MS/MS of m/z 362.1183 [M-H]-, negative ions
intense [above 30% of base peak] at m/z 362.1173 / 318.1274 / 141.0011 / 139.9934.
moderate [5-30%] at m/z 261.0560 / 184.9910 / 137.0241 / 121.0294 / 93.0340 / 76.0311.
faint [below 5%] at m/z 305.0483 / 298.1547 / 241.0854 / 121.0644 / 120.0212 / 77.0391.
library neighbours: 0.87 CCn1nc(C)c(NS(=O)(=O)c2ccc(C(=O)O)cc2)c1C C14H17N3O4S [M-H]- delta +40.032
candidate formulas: C17H21N3O4S (+0.8 ppm), C14H19F2N3O6 (+3.8 ppm), C14H20ClF2N5O2 (-4.9 ppm), C10H18FN9O3S (+5.1 ppm), C13H21N3O9 (-6.1 ppm); 92 CHNOPSFCl formulas within 10 ppm
formula: C17H21N3O4S
neutral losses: CO2 (carbon dioxide) to 318.1274
smiles: CCC(C)n1ncc(NS(=O)(=O)c2ccc(C(=O)O)cc2)c1C1CC1
instrument: Bruker timsTOF Pro 2
collision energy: stepped 20/40/60 eV
ccs: 198.1
